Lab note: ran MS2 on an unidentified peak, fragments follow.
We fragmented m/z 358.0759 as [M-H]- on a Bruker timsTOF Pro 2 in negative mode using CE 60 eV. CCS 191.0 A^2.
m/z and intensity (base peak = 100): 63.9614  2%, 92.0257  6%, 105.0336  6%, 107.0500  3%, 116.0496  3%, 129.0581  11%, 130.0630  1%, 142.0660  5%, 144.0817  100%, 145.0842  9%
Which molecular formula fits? C18H17NO5S. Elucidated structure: COc1cc(S(=O)(=O)N2CC3(CC3)c3ccccc32)ccc1C(=O)O.
